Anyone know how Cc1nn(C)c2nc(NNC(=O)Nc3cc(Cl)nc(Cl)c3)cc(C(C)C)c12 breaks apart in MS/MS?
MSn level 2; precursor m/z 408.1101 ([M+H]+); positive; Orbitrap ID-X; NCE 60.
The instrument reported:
124.076:8 134.071:59 135.092:18 144.056:9[C8H6N3+] 147.079:8[C8H9N3+] 159.092:8[C10H11N2+] 161.082:93[C8H9N4+] 162.103:7 162.983:8[C5H5Cl2N2+] 175.111:11 176.105:23 176.119:100[C10H14N3+] 186.103:9[C11H12N3+] 188.106:7 188.962:7[C6H3Cl2N2O+] 189.114:37[C10H13N4+] 203.130:90[C11H15N4+] 204.137:80 220.156:36[C11H18N5+] 253.000:25
